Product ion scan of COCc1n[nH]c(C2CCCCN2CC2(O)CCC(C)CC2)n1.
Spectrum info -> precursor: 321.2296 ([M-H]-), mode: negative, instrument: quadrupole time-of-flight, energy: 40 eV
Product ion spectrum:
138.0662 6 C6H8N3O-
149.1085 7
179.1293 8 C9H15N4-
179.1349 2
193.1093 3 C9H13N4O-
195.1255 63 C9H15N4O-
209.1410 57 C10H17N4O-
303.2195 28 C17H27N4O-
321.2309 100 C17H29N4O2-
CCS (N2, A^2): 183.9
